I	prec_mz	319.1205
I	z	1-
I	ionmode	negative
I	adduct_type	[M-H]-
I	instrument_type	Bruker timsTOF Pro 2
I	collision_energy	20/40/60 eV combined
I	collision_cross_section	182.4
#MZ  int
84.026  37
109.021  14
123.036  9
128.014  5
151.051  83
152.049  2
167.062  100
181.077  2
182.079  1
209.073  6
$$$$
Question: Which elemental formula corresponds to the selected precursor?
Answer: C15H16FN4O3-
Question: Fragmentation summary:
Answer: 167.062 C8H8FN2O-; 151.051 C7H7N2O2-; 123.036 C6H4FN2-; 109.021 C5H2FN2-; 84.026 C4H3FN-
Question: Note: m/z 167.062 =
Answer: C8H8FN2O-
Question: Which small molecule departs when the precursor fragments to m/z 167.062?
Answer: C7H8N2O2
Question: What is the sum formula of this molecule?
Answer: C15H17FN4O3
Question: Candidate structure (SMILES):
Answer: CC1CN(C(=O)c2cc(F)c[nH]2)CC(c2nc(C3CC3)no2)O1
Question: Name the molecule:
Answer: (2R,6R)-2-(3-cyclopropyl-1,2,4-oxadiazol-5-yl)-4-(4-fluoro-1H-pyrrole-2-carbonyl)-6-methylmorpholine
